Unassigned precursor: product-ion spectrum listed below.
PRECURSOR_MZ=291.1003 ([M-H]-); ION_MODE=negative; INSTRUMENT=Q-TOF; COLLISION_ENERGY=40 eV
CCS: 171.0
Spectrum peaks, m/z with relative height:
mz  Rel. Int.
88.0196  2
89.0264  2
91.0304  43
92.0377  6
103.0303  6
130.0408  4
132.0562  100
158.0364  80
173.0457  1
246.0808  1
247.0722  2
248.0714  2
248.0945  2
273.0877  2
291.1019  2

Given [M-H]-, one obtains M = 291.1003 + 1.0073 = 292.1076 Da.
Against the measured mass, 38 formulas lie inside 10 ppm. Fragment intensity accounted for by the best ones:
C15H12N6O +1.1 ppm, 100%
C12H13FN6O2 -2.8 ppm, 100%
C13H17N4O2P -4.6 ppm, 98%
C10H12F4N6 +5.5 ppm, 98%
C14H16N2O5 +5.7 ppm, 100%
Fragments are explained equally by C15H12N6O and C14H16N2O5; identified formula C15H12N6O (+1.1 ppm, RDBE 13).
Given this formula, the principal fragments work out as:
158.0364 C8H4N3O-, loss of C7H7N3
132.0562 C7H6N3-, loss of C8H5N3O
130.0408 C7H4N3-, loss of C8H7N3O
103.0303 C6H3N2-, loss of C9H8N4O
Final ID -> c1cnc2ccc(NC(=O)c3ccc4nnc(C)n4c3)cn12 | C15H12N6O
